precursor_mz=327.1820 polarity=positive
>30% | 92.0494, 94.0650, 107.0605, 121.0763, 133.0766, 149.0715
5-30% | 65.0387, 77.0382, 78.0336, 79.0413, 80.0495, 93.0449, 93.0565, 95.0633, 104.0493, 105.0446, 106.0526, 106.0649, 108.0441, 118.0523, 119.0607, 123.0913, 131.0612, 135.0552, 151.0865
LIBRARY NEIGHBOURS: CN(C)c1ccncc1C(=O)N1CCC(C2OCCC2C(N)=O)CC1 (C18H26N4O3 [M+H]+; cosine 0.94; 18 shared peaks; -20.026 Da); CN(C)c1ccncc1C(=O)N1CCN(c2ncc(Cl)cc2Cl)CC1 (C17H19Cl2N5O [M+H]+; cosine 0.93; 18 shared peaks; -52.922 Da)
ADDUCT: [M+H]+
FORMULA: C18H22N4O2
FRAGMENTS: 149.0715 C8H9N2O+; 133.0766 C8H9N2+; 121.0763 C7H9N2+; 107.0605 C6H7N2+; 94.0650 C6H8N+; 92.0494 C6H6N+; 80.0495 C5H6N+; 78.0336 C5H4N+
SMILES: CN(C)c1ccncc1C(=O)N1CCC(OCc2ccncc2)C1
INSTRUMENT: Bruker timsTOF Pro 2
COLLISION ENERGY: 60 eV
CCS: 173.2
